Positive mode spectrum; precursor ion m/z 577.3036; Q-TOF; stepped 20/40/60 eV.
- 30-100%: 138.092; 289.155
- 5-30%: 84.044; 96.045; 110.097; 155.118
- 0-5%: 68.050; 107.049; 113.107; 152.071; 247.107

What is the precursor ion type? [2M+H]+
Monoisotopic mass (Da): 288.1474
So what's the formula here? C16H20N2O3
Label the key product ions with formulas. 289.155 C16H21N2O3+, 247.107 C13H15N2O3+, 155.118 C8H15N2O+, 138.092 C8H12NO+, 110.097 C7H12N+, 96.045 C5H6NO+, 84.044 C4H6NO+
Detected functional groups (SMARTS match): amide; lactam; phenol; benzene ring
In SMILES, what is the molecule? CC1CC1N1CC(NC(=O)Cc2ccccc2O)CC1=O
